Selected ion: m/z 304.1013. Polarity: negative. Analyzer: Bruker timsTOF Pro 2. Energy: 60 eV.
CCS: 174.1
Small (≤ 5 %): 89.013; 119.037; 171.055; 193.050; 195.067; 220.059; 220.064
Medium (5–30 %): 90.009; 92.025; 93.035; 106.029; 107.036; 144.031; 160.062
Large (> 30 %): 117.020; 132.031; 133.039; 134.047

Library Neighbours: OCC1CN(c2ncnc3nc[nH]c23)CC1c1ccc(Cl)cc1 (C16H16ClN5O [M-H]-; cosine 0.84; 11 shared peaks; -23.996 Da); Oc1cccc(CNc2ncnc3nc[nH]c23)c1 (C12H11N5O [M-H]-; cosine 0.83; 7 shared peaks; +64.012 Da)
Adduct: [M-H]-
Neutral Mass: 305.1088
Formula: C14H13F2N5O
Diagnostic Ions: 134.047 = deprotonated adenine
Groups: benzene ring; imidazole; pyrimidine
Smiles: CC(Nc1ncnc2nc[nH]c12)c1ccccc1OC(F)F
